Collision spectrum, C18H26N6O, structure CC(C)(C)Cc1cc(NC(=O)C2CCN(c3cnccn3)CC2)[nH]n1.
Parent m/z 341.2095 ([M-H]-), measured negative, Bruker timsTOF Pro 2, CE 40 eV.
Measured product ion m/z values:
MAJOR [> 30 %]: 152.1188 [C8H14N3-] | MODERATE [5–30 %]: 341.2104 [C18H25N6O-], 178.0990 [C9H12N3O-], 94.0411 [C4H4N3-] | MINOR [≤ 5 %]: 246.1613 [C14H20N3O-], 188.0827 [C10H10N3O-], 284.1400 [C14H16N6O-], 95.0489 [C6H7O-]
CCS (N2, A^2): 196.4
